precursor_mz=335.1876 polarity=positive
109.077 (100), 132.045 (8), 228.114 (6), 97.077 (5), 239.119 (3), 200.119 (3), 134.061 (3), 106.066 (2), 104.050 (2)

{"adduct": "[M+H]+", "formula": "C20H22N4O", "fragments": "228.114 C13H14N3O+, 132.045 C8H6NO+, 109.077 C6H9N2+", "smiles": "Cc1nn(C)cc1CNc1cccc(C(=O)N(C)c2ccccc2)c1", "name": "3-{[(1,3-dimethyl-1H-pyrazol-4-yl)methyl]amino}-N-methyl-N-phenylbenzamide", "instrument": "Bruker timsTOF Pro 2", "collision_energy": "40 eV", "ccs": "178.0"}
